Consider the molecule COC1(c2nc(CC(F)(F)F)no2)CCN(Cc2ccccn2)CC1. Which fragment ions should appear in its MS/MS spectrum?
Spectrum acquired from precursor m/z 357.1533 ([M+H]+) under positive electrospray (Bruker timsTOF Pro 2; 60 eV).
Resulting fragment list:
92.050 / 1.00; 93.058 / 0.38; 121.077 / 0.30; 137.033 / 0.16 (C4H4F3N2+); 80.050 / 0.13; 94.065 / 0.09 (C6H8N+); 205.059 / 0.09 (C8H8F3N2O+); 65.039 / 0.06; 131.061 / 0.05; 151.012 / 0.04 (C4H2F3N2O+); 130.066 / 0.04 (C9H8N+); 177.064 / 0.04 (C7H8F3N2+); 108.045 / 0.04; 110.022 / 0.04; 151.048 / 0.04 (C5H6F3N2+); 78.034 / 0.03 (C5H4N+)
